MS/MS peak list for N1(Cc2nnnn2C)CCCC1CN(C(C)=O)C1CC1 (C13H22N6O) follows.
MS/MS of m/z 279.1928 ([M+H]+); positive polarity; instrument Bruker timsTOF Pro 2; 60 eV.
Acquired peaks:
strong (>30%): 84.0812 126.0924
medium (5-30%): 82.0656
CCS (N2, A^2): 159.7
